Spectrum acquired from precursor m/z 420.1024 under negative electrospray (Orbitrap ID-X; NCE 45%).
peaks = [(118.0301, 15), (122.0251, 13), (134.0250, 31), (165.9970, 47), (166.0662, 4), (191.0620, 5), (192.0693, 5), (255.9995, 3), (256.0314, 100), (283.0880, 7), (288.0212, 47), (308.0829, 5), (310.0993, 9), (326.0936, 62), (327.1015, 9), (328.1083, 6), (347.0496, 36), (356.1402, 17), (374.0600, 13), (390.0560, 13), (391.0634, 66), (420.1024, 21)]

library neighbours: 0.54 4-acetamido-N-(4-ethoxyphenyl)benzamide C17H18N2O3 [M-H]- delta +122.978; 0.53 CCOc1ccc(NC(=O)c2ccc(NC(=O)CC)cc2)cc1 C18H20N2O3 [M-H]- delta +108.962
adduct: [M-H]-
candidate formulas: C22H19N3O4S (+0.1 ppm), C30H15NO2 (-1.4 ppm), C16H22Cl2F5N3 (-3.4 ppm); 106 CHNOPSFCl formulas within 5 ppm
formula: C22H19N3O4S
smiles: CCOc1ccccc1NC(=O)c1cccc(NS(=O)(=O)c2ccc(C#N)cc2)c1
